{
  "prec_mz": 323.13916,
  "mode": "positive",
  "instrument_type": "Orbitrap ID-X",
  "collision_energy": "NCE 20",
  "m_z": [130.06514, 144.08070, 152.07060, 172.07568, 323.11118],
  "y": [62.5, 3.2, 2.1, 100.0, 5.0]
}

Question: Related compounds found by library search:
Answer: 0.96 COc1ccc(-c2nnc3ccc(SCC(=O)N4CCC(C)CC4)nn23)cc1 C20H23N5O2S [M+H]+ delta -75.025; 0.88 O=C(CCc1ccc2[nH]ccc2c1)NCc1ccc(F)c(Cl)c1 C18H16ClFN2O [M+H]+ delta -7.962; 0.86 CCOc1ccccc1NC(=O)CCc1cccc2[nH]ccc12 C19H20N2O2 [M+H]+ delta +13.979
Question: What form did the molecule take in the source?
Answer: [M+H]+
Question: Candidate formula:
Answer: C19H18N2O3
Question: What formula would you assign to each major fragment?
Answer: 172.07568 C11H10NO+, 144.08070 C10H10N+, 130.06514 C9H8N+
Question: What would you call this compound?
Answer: METHYL 3-[3-(1H-INDOL-4-YL)PROPANAMIDO]BENZOATE
Question: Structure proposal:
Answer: COC(=O)c1cccc(NC(=O)CCc2cccc3[nH]ccc23)c1
